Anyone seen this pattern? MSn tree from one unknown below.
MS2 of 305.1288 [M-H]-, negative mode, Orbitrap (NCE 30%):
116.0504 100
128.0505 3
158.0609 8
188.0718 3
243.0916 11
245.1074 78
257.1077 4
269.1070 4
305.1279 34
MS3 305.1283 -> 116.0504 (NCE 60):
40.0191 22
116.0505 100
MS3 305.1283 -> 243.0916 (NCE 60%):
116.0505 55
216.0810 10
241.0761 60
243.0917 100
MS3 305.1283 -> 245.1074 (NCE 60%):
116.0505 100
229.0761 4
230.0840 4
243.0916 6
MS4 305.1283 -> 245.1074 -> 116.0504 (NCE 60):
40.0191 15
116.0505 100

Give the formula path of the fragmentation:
C19H17N2O2- -(C11H11NO2)-> C8H6N-
C19H17N2O2- -(C2H6O2)-> C17H11N2-
C19H17N2O2- -(C2H4O2)-> C17H13N2- -(C9H7N)-> C8H6N-
Predicted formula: C19H18N2O2
Enter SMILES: OCC(O)C(c1c[nH]c2ccccc12)c1c[nH]c2ccccc12
Known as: Fusarindole B
